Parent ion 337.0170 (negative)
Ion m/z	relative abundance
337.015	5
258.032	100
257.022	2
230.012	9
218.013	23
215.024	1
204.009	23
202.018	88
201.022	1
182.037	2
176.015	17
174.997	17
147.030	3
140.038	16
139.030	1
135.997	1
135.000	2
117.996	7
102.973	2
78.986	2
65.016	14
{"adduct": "[M-H]-", "formula": "C13H11ClN4O3S", "smiles": "CS(=O)(=O)Cc1noc(-c2cc(-c3ccc(Cl)cc3)n[nH]2)n1", "instrument": "Bruker timsTOF Pro 2", "collision_energy": "40 eV", "ccs": "179.4"}
